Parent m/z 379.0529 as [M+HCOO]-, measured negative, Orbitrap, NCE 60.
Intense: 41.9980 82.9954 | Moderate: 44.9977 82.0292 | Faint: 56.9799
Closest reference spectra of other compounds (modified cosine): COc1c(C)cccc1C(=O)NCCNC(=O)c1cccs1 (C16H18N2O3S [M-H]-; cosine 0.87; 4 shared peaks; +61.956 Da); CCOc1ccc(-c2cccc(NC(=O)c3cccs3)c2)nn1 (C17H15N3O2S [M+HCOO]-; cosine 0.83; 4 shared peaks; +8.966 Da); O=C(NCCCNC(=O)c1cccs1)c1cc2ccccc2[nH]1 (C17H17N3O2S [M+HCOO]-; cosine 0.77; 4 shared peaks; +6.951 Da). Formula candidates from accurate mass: C11H18ClF2O5P (-0.4 ppm), C16H15ClN2O2S (+1.3 ppm), C10H19FO7S2 (-2.8 ppm), C15H20Cl2O2S (-4.2 ppm), C14H6N8O3 (-4.8 ppm); 53 CHNOPSFCl formulas within 5 ppm. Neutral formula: C16H15ClN2O2S. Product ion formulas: 82.9954 C4H3S-, 82.0292 C4H4NO-, 41.9980 CNO-. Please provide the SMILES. O=C(NCC1CC(=O)N(c2ccc(Cl)cc2)C1)c1cccs1.
